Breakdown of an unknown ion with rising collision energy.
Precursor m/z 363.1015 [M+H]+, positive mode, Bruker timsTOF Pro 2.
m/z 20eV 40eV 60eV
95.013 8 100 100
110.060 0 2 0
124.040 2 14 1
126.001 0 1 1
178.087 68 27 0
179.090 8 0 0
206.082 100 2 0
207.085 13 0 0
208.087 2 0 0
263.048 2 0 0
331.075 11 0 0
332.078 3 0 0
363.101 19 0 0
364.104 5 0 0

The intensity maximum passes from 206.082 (C11H12NO3+) at low energy to 95.013 (C5H3O2+) at high energy.
Fragments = 331.075 C16H15N2O4S+; 206.082 C11H12NO3+; 178.087 C10H12NO2+; 124.040 C6H6NO2+; 95.013 C5H3O2+
Formula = C17H18N2O5S
Smiles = s1ccc(NC(=O)C2CCN(C(=O)c3ccco3)CC2)c1C(=O)OC
